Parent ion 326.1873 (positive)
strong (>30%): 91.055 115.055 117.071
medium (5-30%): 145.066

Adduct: [M+H]+
Candidate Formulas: C11H25ClFN7O (+2.2 ppm), C19H23N3O2 (+3.1 ppm), C13H25F2N3O4 (-4.0 ppm), C14H23F4N3O (+7.1 ppm), C12H20FN9O (+7.8 ppm); 27 CHNOPSFCl formulas within 10 ppm
Formula: C19H23N3O2
Name: N-[(2R,3S)-2-(1-ethyl-1H-pyrazol-4-yl)oxolan-3-yl]-2,3-dihydro-1H-indene-4-carboxamide
Smiles: CCn1cc(C2OCCC2NC(=O)c2cccc3c2CCC3)cn1
Instrument: Bruker timsTOF Pro 2
Collision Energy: 60 eV
Ccs: 187.3
